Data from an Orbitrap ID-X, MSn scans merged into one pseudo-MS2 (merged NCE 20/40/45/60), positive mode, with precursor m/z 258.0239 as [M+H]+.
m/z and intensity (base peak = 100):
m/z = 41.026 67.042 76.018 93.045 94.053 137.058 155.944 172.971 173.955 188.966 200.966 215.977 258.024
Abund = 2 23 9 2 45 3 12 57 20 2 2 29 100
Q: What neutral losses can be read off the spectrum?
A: C3H6 (propene) to 215.977
Q: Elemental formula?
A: C9H12BrN3O
Q: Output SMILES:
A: CC(C)NC(=O)c1cc(N)ncc1Br
